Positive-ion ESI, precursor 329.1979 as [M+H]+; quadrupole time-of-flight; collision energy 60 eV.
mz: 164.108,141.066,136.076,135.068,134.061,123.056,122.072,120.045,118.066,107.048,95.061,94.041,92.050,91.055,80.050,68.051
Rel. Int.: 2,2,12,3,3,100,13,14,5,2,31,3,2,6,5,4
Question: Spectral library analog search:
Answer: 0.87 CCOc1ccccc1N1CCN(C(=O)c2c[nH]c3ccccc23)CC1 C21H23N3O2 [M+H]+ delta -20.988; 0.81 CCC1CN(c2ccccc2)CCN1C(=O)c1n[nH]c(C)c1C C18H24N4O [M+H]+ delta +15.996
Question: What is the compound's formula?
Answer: C18H24N4O2
Question: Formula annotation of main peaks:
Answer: 136.076 C8H10NO+; 123.056 C6H7N2O+; 122.072 C6H8N3+; 120.045 C7H6NO+; 95.061 C5H7N2+
Question: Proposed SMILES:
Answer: CCOc1ccccc1N1CCN(C(=O)c2c[nH]c(CC)n2)CC1
